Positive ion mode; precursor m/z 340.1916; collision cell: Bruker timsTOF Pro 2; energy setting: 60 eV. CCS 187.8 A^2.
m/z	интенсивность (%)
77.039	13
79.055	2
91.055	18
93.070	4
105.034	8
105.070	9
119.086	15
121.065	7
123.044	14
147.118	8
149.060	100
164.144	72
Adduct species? [M+H-H2O]+
Assigned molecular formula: C21H27NO4
What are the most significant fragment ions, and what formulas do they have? 164.144 C11H18N+; 149.060 C9H9O2+; 91.055 C7H7+
2D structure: O=C(Cc1ccc2c(c1)OCCO2)NCC1(O)C2CC3CC(C2)CC1C3
